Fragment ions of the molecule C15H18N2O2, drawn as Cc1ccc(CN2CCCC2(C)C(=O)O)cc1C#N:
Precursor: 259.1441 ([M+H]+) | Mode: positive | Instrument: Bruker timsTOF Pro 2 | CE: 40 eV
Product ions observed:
77.0382 (7), 84.0804 (5), 103.0545 (28), 130.0655 (100)
